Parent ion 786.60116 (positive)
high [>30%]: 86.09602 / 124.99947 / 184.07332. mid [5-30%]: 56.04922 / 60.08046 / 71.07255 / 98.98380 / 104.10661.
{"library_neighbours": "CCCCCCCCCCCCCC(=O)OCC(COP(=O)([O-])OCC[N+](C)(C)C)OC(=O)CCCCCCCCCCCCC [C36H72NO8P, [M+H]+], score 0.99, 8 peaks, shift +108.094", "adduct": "[M]+", "formula": "C44H85NO8P+", "class": "Glycerophospholipids", "groups": "ester; quaternary ammonium; phosphate; long alkyl chain", "smiles": "CCCCCCCCC=CCCCCCCCC(=O)OCC(COP(=O)(O)OCC[N+](C)(C)C)OC(=O)CCCCCCCC=CCCCCCCCC", "instrument": "Orbitrap ID-X", "collision_energy": "NCE 60"}
